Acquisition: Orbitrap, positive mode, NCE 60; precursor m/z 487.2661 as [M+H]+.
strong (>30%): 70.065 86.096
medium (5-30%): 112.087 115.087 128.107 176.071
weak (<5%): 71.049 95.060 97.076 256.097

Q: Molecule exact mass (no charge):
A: 486.2591
Q: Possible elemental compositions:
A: C24H34N6O5 (-0.5 ppm), C22H43ClO9 (-1.5 ppm), C22H44FO6PS (+1.6 ppm), C25H38N6S2 (-2.3 ppm); 81 CHNOPSFCl formulas within 5 ppm
Q: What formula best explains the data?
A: C24H34N6O5
Q: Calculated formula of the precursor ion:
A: C24H35N6O5+
Q: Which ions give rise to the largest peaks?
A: 176.071 C10H10NO2+, 128.107 C7H14NO+, 112.087 C5H10N3+, 86.096 C5H12N+, 70.065 C4H8N+
Q: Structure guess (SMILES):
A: CC(=O)NC(CC(C)C)C(=O)NC(CCCN=C(N)N)C(=O)Nc1ccc2c(C)cc(=O)oc2c1
Q: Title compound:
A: Ac-Leu-Arg-AMC
